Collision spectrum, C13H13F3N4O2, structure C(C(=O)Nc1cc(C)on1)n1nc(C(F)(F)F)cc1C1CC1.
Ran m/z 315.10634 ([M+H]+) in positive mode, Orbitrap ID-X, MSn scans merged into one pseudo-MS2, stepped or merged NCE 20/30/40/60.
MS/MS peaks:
m/z (Th)  Height    assignment
65.03847  8
75.00397  15
91.05410  22
99.05506  47        C4H7N2O+
111.05507 25        C5H7N2O+
139.05000 18        C6H7N2O2+
149.03204 8         C5H4F3N2+
169.05712 60        C8H7F2N2+
189.06329 100       C8H8F3N2+
197.05188 11        C9H7F2N2O+
295.10017 19        C13H13F2N4O2+
315.10592 67        C13H14F3N4O2+
